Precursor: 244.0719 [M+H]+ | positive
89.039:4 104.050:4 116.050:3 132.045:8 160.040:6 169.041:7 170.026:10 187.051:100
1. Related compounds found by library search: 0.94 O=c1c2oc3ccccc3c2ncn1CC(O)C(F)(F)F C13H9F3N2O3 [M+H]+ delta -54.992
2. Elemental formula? C12H9N3O3
3. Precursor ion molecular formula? C12H10N3O3+
4. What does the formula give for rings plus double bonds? 10
5. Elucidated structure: n1cn(CC(N)=O)c(=O)c2oc3ccccc3c12
6. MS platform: Bruker timsTOF Pro 2
7. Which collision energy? 40 eV
8. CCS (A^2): 152.4
